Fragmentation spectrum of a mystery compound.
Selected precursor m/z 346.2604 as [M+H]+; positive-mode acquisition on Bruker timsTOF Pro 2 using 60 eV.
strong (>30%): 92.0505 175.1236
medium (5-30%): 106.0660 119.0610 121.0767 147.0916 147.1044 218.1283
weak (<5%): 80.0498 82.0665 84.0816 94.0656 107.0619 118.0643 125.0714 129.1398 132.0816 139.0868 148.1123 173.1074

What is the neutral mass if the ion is [M+H]+? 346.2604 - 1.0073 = 345.2531 Da.
The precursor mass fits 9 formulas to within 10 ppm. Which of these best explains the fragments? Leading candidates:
C19H31N5O +0.8 ppm, 100%
C16H32FN5O2 -2.5 ppm, 55%
C17H36N3O2P -4.0 ppm, 12%
C19H36FNOS +8.6 ppm, 49%
The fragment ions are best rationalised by C19H31N5O (delta +0.8 ppm, RDBE 7).
Fragments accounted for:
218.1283 C12H16N3O+, loss of C7H16N2
175.1236 C11H15N2+, loss of C8H17N3O
121.0767 C7H9N2+, loss of C12H23N3O
119.0610 C7H7N2+, loss of C12H25N3O
92.0505 C6H6N+, loss of C13H26N4O
Each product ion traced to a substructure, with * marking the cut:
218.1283 *C(=O)NC1CCN(Cc2ccncc2)CC1
175.1236 *C1CCN(Cc2ccncc2)CC1
92.0505 *Cc1ccncc1
Identified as N(C(=O)N1CCC(CN(C)C)C1)C1CCN(Cc2ccncc2)CC1 (molecular formula C19H31N5O).
